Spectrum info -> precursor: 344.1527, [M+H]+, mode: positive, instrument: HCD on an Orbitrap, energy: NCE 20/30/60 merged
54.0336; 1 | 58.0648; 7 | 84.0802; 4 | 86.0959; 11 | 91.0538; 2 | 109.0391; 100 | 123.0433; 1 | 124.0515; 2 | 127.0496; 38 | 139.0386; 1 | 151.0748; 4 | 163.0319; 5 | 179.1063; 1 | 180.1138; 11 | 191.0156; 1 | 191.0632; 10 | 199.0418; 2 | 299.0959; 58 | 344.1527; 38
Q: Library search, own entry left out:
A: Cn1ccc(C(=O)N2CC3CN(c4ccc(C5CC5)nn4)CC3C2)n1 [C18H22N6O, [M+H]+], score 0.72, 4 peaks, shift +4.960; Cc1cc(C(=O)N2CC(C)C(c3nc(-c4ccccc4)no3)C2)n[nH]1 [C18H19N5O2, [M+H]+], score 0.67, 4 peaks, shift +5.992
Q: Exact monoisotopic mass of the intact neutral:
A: 343.1467
Q: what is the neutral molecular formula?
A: C17H21N5OS
Q: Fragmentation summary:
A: 299.0959 C15H15N4OS+, 180.1138 C9H14N3O+, 151.0748 C7H9N3O+, 58.0648 C3H8N+
Q: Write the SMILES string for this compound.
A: CN(C)CCCN(C(=O)c1ccn(C)n1)c1nc2ccccc2s1
